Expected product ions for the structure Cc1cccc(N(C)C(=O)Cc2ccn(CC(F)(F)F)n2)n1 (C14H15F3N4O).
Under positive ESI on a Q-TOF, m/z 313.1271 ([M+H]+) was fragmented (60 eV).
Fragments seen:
83.0108:153 92.0499:525 93.0471:143 94.0531:255 108.0685:491 110.0217:283 123.0920:966 163.0481:999
CCS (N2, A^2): 164.4
